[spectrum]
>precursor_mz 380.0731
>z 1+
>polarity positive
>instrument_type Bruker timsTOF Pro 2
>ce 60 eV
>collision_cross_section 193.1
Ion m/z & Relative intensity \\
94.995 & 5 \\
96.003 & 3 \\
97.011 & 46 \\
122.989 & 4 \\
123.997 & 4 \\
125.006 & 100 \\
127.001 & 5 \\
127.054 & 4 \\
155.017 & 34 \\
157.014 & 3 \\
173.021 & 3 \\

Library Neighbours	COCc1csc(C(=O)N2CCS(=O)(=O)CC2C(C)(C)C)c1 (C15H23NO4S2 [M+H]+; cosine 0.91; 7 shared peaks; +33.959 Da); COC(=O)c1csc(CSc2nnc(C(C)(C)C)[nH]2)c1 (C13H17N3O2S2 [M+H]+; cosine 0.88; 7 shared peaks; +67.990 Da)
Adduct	[M+H]+
Formula	C18H18ClNO4S
Fragments	155.017 C7H7O2S+; 125.006 C6H5OS+; 122.989 C6H3OS+; 97.011 C5H5S+; 94.995 C5H3S+
Smiles	c1sc(C(=O)N2CC(C(=O)O)C(c3ccc(Cl)cc3)C2)cc1COC
